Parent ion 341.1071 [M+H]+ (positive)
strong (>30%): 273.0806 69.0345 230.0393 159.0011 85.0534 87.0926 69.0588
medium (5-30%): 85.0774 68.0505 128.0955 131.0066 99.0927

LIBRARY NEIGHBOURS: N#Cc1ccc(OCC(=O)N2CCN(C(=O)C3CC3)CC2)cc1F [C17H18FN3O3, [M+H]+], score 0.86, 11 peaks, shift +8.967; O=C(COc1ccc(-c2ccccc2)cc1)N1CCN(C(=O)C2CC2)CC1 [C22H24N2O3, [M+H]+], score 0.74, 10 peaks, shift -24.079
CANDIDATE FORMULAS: C16H18ClFN2O3 (+2.4 ppm), C13H22Cl2F4O (+4.2 ppm), C11H19Cl2FN6O (+4.9 ppm), C16H21Cl2F3 (+7.6 ppm), C10H17FN4O8 (-9.5 ppm); 88 CHNOPSFCl formulas within 10 ppm
FORMULA: C16H18ClFN2O3
FRAGMENTS: 273.0806 C12H15ClFN2O2+; 159.0011 C7H5ClFO+; 87.0926 C4H11N2+; 85.0774 C4H9N2+; 85.0534 C4H7NO+; 69.0588 C4H7N+; 69.0345 C4H5O+; 68.0505 C4H6N+
SMILES: O=C(COc1cccc(Cl)c1F)N1CCN(C(=O)C2CC2)CC1
INSTRUMENT: Bruker timsTOF Pro 2
COLLISION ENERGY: 40 eV
CCS: 177.7
